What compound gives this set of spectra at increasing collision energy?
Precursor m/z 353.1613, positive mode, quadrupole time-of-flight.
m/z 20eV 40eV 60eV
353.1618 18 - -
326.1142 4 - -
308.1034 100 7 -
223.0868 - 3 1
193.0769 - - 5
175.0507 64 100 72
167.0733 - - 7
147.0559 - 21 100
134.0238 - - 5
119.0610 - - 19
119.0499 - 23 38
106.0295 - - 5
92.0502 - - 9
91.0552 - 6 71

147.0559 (C8H7N2O+) becomes the base peak at high energy, while 308.1034 (C17H14N3O3+) holds that role at low energy.
Question: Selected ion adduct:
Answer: [M+H]+
Question: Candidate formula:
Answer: C19H20N4O3
Question: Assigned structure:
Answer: CCNC(=O)c1cccc(CNC(=O)c2cn(C)nc2-c2ccoc2)c1
